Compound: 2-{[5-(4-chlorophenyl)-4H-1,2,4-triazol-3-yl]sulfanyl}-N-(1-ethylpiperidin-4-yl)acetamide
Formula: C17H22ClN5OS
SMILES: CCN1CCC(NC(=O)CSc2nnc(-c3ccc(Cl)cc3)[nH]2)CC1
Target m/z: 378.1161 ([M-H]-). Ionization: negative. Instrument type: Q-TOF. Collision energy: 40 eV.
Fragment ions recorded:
strong (>30%): 180.976 208.982 209.989 [C8H5ClN3S-] 221.990 [C9H5ClN3S-] 249.985 [C10H5ClN3OS-]
medium (5-30%): 178.018 [C8H5ClN3-] 224.005 [C9H7ClN3S-] 304.133
CCS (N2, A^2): 189.3
